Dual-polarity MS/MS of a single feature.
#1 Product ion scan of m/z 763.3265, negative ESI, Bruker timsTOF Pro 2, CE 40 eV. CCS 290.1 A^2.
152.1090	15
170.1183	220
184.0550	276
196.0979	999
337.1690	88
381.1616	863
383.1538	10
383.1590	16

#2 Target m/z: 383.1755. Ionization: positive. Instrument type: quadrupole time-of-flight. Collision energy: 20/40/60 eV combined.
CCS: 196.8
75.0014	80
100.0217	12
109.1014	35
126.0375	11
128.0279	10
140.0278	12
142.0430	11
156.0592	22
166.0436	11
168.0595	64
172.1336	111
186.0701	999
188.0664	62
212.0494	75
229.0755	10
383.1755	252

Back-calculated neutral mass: 382.1669 from 763.3265 as [2M-H]-; 382.1682 from 383.1755 as [M+H]+.
- What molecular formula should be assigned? C17H26N4O4S
- Propose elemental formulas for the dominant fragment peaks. from the [2M-H]- precursor, 196.0979 C10H14NO3-; 184.0550 C7H10N3OS-; 170.1183 C9H16NO2-
- Report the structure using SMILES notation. CC(NC(=O)Nc1nnc(C2CCOCC2)s1)C1CC(C(=O)O)C1(C)C
